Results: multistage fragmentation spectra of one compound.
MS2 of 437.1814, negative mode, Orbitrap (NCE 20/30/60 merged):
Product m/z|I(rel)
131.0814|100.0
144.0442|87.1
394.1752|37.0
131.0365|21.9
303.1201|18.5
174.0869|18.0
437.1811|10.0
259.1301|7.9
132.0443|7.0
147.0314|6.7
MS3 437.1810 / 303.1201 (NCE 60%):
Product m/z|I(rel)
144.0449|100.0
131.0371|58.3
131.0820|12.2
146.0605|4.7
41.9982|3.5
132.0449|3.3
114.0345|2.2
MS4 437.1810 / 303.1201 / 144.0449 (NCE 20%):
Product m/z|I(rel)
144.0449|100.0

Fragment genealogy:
C23H25N4O5-, minus C8H8NO gives C15H17N3O4-, minus C6H11N2O3 gives C9H6NO-
Precursor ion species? [M-H]-. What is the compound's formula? C23H26N4O5. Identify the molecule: EiM08-11065. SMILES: NC(=O)NCCCC(NC(=O)Cn1ccc2cc(OCc3ccccc3)ccc21)C(=O)O.
